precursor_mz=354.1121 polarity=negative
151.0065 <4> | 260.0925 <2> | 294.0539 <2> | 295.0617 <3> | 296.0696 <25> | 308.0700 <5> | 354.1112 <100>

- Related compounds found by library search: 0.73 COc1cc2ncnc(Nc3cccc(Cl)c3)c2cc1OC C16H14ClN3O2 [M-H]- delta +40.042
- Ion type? [M-H]-
- Provide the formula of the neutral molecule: C18H18ClN5O
- For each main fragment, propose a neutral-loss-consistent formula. 308.0700 C16H11ClN5-, 296.0696 C15H11ClN5-
- To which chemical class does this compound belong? Benzene and substituted derivatives / Aniline and substituted anilines
- Translate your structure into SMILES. OCCCNc1cc(-c2ccnc(Nc3cccc(Cl)c3)n2)ccn1
- Instrument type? Orbitrap ID-X
- CE: merged NCE 20/45/60
